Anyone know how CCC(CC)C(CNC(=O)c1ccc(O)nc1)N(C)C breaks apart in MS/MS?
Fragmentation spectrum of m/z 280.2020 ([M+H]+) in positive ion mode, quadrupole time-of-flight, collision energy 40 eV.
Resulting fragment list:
strong (>30%): 122.024 [C6H4NO2+]
medium (5-30%): 94.030 [C5H4NO+] 139.051 [C6H7N2O2+]
CCS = 172.0
